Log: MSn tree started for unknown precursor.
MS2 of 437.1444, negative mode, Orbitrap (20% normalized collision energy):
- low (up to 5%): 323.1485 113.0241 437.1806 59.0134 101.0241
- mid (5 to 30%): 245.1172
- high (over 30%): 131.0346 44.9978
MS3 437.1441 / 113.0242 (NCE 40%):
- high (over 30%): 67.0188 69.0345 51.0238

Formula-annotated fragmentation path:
C21H25O10-, minus C16H20O7 gives C5H5O3-
1. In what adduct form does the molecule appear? [M+HCOO]-
2. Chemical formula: C20H24O8
3. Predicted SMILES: C=CC12COC(=O)C(=C)C1C(O)C(C(=C)C(=O)OC)C(OC(=O)C(=C)CO)C2
4. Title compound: Vernodalol
